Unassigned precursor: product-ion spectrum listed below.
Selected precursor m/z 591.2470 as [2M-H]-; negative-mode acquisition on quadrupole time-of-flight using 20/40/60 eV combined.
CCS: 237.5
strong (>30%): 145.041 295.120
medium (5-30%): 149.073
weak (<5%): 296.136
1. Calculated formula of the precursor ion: C32H31N8O4-
2. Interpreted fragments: 295.120 C16H15N4O2-; 149.073 C8H9N2O-; 145.041 C8H5N2O-
3. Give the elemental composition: C16H16N4O2
4. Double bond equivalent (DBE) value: 11
5. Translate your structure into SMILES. n1ccc(CCC(=O)NCc2ccc3[nH]c(=O)[nH]c3c2)cc1
